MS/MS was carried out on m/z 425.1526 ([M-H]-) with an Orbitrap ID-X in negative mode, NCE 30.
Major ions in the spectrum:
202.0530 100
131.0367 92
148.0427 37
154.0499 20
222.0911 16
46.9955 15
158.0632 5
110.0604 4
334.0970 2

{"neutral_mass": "426.1613", "precursor_ion": "C23H25N2O4S-", "fragments": "222.0911 C15H12NO-, 202.0530 C8H12NO3S-, 154.0499 C7H8NO3-, 148.0427 C5H10NO2S-, 131.0367 C8H5NO-", "formula": "C23H26N2O4S", "rdbe": "12", "class": "Organic acids and derivatives > Carboxylic acids and derivatives > Amino acids, peptides, and analogues", "groups": "carboxylic acid; amide; thioether; benzene ring; indole", "smiles": "CSCCC(NC(=O)CCn1ccc2ccc(OCc3ccccc3)cc21)C(=O)O"}
